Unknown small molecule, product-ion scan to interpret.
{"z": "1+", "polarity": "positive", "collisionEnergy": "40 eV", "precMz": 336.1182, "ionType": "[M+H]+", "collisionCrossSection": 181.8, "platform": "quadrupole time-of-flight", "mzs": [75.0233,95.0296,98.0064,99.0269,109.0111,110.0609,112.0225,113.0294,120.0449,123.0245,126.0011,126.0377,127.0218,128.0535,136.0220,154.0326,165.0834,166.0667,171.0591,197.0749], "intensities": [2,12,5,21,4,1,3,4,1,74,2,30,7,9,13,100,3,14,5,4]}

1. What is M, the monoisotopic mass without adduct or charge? 335.1104
2. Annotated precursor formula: C16H19FN3O2S+
3. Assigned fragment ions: 166.0667 C9H9FNO+; 154.0326 C7H8NOS+; 136.0220 C7H6NS+; 126.0377 C6H8NS+; 123.0245 C7H4FO+
4. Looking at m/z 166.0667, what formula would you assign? C9H9FNO+
5. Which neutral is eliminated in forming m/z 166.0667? C7H10N2OS
6. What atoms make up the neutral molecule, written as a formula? C16H18FN3O2S
7. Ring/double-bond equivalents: 9
8. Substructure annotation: amide; benzene ring; thiazole; aryl fluoride
9. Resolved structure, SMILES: CC(C)c1ncsc1C(=O)NCCNC(=O)c1ccc(F)cc1
